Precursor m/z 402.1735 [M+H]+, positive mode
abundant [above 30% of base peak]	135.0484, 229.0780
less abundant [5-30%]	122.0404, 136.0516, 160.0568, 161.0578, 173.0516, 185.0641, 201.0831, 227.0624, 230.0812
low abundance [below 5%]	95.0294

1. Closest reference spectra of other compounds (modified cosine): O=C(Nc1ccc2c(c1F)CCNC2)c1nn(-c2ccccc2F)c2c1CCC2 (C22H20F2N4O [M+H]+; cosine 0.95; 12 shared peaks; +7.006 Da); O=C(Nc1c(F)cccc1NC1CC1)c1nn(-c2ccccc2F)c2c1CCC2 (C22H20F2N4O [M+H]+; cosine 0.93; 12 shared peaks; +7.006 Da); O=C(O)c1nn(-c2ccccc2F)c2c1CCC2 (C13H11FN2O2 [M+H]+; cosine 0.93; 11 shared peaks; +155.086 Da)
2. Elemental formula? C23H20FN5O
3. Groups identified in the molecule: amide, benzene ring, pyrazole, aryl fluoride
4. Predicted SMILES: c1(C(=O)Nc2cccc(-n3nccc3C)c2)nn(-c2ccccc2F)c2c1CCC2
5. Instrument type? Bruker timsTOF Pro 2
6. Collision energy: 60 eV
7. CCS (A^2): 209.7
